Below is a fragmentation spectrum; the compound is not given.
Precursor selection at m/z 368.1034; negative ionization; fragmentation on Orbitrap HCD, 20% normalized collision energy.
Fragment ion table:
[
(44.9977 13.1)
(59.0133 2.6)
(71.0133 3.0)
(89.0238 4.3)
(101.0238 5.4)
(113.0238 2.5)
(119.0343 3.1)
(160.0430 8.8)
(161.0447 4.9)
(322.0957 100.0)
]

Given [M+HCOO]-, one obtains M = 368.1034 - 44.9982 = 323.1052 Da.
26 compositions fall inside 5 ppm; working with C12H21NO7S (+4.1 ppm; RDBE 3).
So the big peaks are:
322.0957 C12H20NO7S-, loss of formic acid from the adduct (CH2O2)
161.0447 C6H9O5-, loss of C7H13NO4S
160.0430 C6H10NO2S-, loss of C7H12O7
119.0343 C4H7O4-, loss of C9H15NO5S
101.0238 C4H5O3-, loss of C9H17NO6S
89.0238 C3H5O3-, loss of C10H17NO6S
44.9977 CHO2-, loss of C12H21NO7S
Substructure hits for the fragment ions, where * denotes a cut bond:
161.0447 *C1OC(CO)C(O)C(O)C1O
160.0430 *OCCNC(=O)C=CSC
119.0343 *OC(CO)C(O)C(*)O
101.0238 *C(O)C(O)C(*)CO
Compound: Entadamide-a-beta-d-glucopyranoside. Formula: C12H21NO7S. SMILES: C1(O)C(OCCNC(=O)C=CSC)OC(CO)C(O)C1O.
To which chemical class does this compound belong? Lipids and lipid-like molecules > Fatty Acyls
